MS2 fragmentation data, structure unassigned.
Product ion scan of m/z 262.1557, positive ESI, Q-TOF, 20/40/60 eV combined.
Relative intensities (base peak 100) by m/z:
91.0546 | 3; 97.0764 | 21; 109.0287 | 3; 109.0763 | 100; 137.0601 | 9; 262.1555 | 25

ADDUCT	[M+H]+
PRECURSOR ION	C14H20N3O2+
FRAGMENTS	137.0601 C8H9O2+; 109.0763 C6H9N2+; 97.0764 C5H9N2+
FORMULA	C14H19N3O2
RDBE	7
SMILES	Cc1c(CNC(=O)c2occc2C(C)C)cnn1C
